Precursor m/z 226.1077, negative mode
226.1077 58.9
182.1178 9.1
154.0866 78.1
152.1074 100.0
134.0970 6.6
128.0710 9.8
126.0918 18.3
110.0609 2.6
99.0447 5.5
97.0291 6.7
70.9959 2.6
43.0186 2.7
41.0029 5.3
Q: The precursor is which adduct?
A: [M-H]-
Q: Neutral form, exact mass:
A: 227.1158
Q: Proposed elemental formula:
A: C11H17NO4
Q: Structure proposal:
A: O=C(O)C1CCCCN1C(=O)C1CCCO1
Q: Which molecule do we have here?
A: 1-(oxolane-2-carbonyl)piperidine-2-carboxylic acid
Q: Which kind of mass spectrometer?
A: Orbitrap ID-X
Q: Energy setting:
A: 30% (normalized)
